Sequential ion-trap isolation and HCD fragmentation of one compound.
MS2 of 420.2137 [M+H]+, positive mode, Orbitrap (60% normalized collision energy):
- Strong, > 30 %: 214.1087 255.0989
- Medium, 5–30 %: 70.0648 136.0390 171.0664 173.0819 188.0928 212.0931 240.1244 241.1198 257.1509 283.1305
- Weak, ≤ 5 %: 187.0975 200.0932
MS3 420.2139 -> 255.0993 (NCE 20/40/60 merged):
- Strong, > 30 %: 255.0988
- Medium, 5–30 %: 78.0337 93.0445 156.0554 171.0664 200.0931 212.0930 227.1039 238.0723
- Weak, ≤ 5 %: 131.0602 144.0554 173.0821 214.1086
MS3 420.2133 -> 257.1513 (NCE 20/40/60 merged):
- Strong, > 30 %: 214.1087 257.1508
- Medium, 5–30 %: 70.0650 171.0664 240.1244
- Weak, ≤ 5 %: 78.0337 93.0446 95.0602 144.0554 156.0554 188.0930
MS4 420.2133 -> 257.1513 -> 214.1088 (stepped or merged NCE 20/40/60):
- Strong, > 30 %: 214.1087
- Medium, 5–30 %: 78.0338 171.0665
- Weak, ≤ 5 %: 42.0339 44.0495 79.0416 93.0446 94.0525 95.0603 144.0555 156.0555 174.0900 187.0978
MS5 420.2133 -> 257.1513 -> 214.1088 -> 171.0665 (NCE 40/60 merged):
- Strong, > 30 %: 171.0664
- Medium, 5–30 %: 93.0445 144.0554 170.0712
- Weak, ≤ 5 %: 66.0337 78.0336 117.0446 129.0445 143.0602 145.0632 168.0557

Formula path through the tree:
C22H26N7O2+ -(C10H15NO)-> C12H11N6O+
C22H26N7O2+ -(C9H9NO2)-> C13H17N6+ -(C2H5N)-> C11H12N5+ -(C2H5N)-> C9H7N4+
{"formula": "C22H25N7O2", "smiles": "c1(Nc2ccc(N3CCN(C(=O)Nc4ccccc4OCC)CC3)nn2)cccnc1"}
